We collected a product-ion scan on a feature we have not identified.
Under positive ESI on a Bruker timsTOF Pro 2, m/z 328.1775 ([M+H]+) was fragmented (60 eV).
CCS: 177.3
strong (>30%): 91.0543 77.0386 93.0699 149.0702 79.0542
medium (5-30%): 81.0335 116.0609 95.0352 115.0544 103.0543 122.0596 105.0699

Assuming [M+H]+, subtracting the adduct gives 328.1775 - 1.0073 = 327.1702 Da for the neutral.
Mass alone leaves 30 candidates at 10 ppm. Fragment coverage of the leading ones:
C14H22FN5O3 -1.4 ppm, 96%
C17H21N5O2 +2.1 ppm, 96%
C14H25N5O2S -8.2 ppm, 96%
Result: C17H21N5O2 (+2.1 ppm, RDBE 10). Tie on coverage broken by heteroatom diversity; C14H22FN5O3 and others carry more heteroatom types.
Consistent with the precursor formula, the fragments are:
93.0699 C7H9+, loss of C10H13N5O2
91.0543 C7H7+, loss of C10H15N5O2
81.0335 C5H5O+, loss of C12H17N5O
79.0542 C6H7+, loss of C11H15N5O2
77.0386 C6H5+, loss of C11H17N5O2
Pieces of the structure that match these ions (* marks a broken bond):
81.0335 *C(*)c1ccco1
The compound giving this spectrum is 2-(furan-2-yl)-1-[5-(methoxymethyl)-[1,2,4]triazolo[1,5-a]pyrimidin-7-yl]-4-methylpiperidine, C17H21N5O2, SMILES CC1CCN(c2cc(COC)nc3ncnn23)C(c2ccco2)C1.
